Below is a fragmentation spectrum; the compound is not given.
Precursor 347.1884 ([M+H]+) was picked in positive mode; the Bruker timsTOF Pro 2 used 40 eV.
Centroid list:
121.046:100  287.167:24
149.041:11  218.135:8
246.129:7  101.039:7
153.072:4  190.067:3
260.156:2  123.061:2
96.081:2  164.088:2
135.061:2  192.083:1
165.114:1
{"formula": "C18H23FN4O2", "smiles": "COC(C)(C(=O)N1CCCC(Cn2cncn2)C1)c1ccccc1F", "name": "2-(2-fluorophenyl)-2-methoxy-1-{3-[(1H-1,2,4-triazol-1-yl)methyl]piperidin-1-yl}propan-1-one"}
